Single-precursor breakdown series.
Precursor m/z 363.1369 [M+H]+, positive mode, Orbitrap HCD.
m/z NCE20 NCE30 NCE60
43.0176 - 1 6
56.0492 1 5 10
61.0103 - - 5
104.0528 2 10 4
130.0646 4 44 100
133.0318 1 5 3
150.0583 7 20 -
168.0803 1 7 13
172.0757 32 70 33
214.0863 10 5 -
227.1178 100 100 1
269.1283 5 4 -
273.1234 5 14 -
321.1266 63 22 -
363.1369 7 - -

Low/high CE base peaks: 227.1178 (C14H15N2O+) / 130.0646 (C9H8N+).
1. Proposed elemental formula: C18H22N2O4S
2. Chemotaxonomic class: Carboxylic acids and derivatives / Amino acids, peptides, and analogues
3. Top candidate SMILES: C(CC(=O)NC(CCSC)C(=O)O)n1cc(C(C)=O)c2ccccc21
